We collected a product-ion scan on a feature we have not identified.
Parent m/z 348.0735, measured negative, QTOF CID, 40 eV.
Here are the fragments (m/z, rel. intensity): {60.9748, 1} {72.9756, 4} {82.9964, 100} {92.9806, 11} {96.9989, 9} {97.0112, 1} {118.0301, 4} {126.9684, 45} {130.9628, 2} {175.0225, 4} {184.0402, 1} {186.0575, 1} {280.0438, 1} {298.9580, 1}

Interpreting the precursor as [M-H]- gives M = 348.0735 + 1.0073, i.e. 349.0808 Da.
Considering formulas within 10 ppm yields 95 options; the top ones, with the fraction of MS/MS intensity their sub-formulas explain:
C17H19NO3S2 +0.4 ppm, 99%
C12H20ClN5OS2 +2.9 ppm, 99%
C11H20N5O2PS2 +3.4 ppm, 99%
C12H14F3N5O2S -3.6 ppm, 99%
Parsimony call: C17H19NO3S2 (+0.4 ppm, RDBE 9) beats C12H20ClN5OS2, which covers the fragments equally but needs more heteroatom kinds.
Working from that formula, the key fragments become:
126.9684 C5H3S2-, loss of C12H15NO3
82.9964 C4H3S-, loss of C13H15NO3S
72.9756 C2HOS-, loss of C15H17NO2S
Best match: COc1ccc(C(NC(=O)CS(=O)c2cccs2)C2CC2)cc1 [C17H19NO3S2]
